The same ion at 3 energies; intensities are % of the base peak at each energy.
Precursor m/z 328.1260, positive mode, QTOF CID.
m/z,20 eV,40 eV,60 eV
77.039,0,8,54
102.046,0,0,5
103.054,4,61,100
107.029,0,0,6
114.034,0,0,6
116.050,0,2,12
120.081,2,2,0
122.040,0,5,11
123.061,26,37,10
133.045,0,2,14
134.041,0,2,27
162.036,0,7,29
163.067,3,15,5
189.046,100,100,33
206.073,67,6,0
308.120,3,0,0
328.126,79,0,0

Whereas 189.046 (C10H6FN2O+) is the most intense fragment under gentle conditions, 103.054 (C8H7+) prevails under harsh ones.
ADDUCT	[M+H]+
FRAGMENTS	206.073 C10H9FN3O+; 189.046 C10H6FN2O+; 163.067 C9H8FN2+; 123.061 C8H8F+; 116.050 C8H6N+; 103.054 C8H7+; 77.039 C6H5+
FORMULA	C18H15F2N3O
SMILES	O=C(NC(CF)c1ccccc1)c1c[nH]nc1-c1ccccc1F
NAME	N-(2-fluoro-1-phenylethyl)-3-(2-fluorophenyl)-1H-pyrazole-4-carboxamide
